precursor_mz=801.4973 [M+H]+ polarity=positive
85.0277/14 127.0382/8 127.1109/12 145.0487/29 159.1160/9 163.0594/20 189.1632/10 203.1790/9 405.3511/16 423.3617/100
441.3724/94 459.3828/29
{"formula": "C42H72O14", "fragments": "459.3828 C30H51O3+; 441.3724 C30H49O2+; 423.3617 C30H47O+; 163.0594 C6H11O5+; 145.0487 C6H9O4+", "smiles": "CC(CCC(O)C(C)(C)O)C1CCC2(C)C3CC=C4C(CCC(OC5OC(COC6OC(CO)C(O)C(O)C6O)C(O)C(O)C5O)C4(C)C)C3(C)C(O)CC12C", "name": "Mogroside II-A2", "instrument": "Orbitrap ID-X", "collision_energy": "NCE 20"}
